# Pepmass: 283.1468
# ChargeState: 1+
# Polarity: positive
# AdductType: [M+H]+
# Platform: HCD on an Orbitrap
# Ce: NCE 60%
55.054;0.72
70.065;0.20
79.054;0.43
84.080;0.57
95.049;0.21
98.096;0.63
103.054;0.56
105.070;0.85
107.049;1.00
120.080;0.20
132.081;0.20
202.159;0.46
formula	C14H22N2O2S
smiles	CC1CCCCN1S(=O)(=O)c1ccc(CCN)cc1
